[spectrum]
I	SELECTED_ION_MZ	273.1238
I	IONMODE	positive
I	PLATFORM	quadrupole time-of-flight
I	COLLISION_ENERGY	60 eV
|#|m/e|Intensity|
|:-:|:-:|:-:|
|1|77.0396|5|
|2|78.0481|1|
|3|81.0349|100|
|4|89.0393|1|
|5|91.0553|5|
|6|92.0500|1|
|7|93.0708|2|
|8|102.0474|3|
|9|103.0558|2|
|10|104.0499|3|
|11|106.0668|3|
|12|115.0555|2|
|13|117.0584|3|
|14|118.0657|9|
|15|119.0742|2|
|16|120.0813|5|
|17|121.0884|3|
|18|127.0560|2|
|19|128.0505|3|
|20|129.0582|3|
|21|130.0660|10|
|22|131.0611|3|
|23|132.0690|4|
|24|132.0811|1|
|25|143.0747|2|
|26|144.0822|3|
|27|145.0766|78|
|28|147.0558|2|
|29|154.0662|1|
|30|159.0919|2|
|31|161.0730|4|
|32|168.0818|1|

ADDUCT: [M+H]+
NEUTRAL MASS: 272.1161
FORMULA: C15H16N2O3
SMILES: Cc1ccc(NCc2ccco2)cc1N1CCOC1=O
